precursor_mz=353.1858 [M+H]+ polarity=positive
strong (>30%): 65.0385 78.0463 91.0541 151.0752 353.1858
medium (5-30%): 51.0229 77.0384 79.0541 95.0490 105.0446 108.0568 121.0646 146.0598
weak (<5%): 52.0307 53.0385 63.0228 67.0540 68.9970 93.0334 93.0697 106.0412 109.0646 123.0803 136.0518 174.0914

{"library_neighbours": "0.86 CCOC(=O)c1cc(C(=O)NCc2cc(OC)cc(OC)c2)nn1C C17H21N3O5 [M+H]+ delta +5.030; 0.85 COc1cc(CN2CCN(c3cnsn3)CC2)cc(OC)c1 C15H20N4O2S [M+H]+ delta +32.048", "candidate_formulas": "C19H26F2N2S (+0.1 ppm), C21H24N2O3 (-0.5 ppm), C18H25FN2O4 (-3.7 ppm), C14H21FN8O2 (+3.9 ppm); 21 CHNOPSFCl formulas within 5 ppm", "formula": "C21H24N2O3", "diagnostic_ions": "91.0541 = benzyl/tropylium; 77.0384 = phenyl", "smiles": "COc1cc(CN2CCCC(c3nc4ccccc4o3)C2)cc(OC)c1", "instrument": "Orbitrap ID-X, MSn scans merged into one pseudo-MS2", "collision_energy": "NCE 20/40/45/60 merged"}
